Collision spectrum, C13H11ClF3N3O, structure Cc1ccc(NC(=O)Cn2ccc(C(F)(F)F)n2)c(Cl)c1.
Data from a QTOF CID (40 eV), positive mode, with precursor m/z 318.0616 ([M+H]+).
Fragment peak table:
>30%:
149.0329
5-30%:
101.0205	142.0423	154.0427
<5%:
91.0548	99.0358	102.0169	106.0655	119.0733	129.0265	147.0684
Ion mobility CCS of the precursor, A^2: 166.7
